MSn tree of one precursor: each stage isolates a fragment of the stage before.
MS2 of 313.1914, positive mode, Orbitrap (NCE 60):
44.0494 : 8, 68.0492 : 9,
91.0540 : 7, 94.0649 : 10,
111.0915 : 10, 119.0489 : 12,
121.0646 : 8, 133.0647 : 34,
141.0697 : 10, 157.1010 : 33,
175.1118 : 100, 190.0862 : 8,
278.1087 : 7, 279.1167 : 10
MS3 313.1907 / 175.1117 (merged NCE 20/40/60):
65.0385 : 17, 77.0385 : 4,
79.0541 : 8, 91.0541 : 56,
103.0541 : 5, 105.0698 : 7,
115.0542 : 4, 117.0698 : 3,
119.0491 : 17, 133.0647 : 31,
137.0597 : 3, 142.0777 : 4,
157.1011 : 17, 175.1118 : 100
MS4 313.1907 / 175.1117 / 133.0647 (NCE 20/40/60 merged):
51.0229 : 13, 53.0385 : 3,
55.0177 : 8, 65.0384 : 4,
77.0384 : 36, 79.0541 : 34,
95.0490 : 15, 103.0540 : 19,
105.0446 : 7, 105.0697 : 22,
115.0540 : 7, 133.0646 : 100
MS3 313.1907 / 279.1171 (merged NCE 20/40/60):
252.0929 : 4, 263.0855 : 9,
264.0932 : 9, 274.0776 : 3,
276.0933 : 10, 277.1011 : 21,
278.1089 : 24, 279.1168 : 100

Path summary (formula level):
C19H25N2O2+, minus C7H10N2O gives C12H15O+, minus C3H6 gives C9H9O+
Adduct: [M+H]+
Formula: C19H24N2O2
Smiles: CC1(C)CCc2cc(CC(=O)NCCn3cccc3)ccc2O1
